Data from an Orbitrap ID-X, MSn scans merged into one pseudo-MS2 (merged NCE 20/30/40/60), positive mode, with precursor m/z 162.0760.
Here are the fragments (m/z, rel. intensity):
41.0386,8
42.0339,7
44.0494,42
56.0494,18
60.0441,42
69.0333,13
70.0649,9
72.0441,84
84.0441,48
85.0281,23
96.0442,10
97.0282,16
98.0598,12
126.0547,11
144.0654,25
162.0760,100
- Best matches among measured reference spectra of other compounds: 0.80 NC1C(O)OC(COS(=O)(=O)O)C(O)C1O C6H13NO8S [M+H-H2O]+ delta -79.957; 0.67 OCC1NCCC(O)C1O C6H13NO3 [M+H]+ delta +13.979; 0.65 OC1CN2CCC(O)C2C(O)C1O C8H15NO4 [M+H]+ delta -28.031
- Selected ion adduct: [M+H-H2O]+
- Candidate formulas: C6H13NO5 (-0.5 ppm)
- Elemental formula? C6H13NO5
- Origin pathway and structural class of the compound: Carbohydrates > Aminosugars and aminoglycosides
- Which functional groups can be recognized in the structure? aldehyde, alcohol, primary amine
- Compound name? 2-Amino-2-deoxymannose
- Candidate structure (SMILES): NC(C=O)C(O)C(O)C(O)CO
- Organisms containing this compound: Escherichia coli
